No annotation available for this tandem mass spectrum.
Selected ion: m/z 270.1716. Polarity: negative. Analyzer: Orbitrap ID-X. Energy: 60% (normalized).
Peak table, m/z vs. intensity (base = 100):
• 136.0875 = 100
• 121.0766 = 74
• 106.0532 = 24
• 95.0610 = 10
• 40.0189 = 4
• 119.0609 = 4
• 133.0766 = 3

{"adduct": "[M-H]-", "neutral_mass": "271.1797", "precursor_ion": "C15H20N5-", "fragments": "136.0875 C7H10N3-, 121.0766 C7H9N2-, 119.0609 C7H7N2-, 106.0532 C6H6N2-, 95.0610 C5H7N2-, 40.0189 C2H2N-", "formula": "C15H21N5", "rdbe": "8", "groups": "aniline nitrogen, piperidine, imidazole, pyrimidine", "smiles": "Cc1nc(CC)cc(N2CCC(c3ncc[nH]3)CC2)n1", "name": "4-ethyl-6-[4-(1H-imidazol-2-yl)piperidin-1-yl]-2-methylpyrimidine"}
